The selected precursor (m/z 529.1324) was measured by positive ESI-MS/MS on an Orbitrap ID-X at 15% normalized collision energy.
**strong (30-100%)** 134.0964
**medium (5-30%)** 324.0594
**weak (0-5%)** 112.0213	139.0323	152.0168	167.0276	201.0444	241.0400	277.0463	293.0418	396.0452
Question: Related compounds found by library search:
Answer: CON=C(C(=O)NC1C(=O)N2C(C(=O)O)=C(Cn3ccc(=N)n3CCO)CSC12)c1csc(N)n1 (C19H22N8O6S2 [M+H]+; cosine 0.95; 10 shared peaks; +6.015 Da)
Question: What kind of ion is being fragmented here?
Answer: [M]+
Question: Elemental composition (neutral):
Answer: C23H25N6O5S2+
Question: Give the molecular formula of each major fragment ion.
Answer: 167.0276 C7H7N2OS+; 134.0964 C9H12N+
Question: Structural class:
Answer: Lactams
Question: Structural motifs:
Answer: carboxylic acid; amide; lactam; thioether; pyridine; thiazole
Question: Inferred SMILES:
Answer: CON=C(C(=O)NC1C(=O)N2C(C(=O)O)=C(C[n+]3cccc4c3CCCC4)CSC12)c1csc(N)n1
Question: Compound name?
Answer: Cefquinome
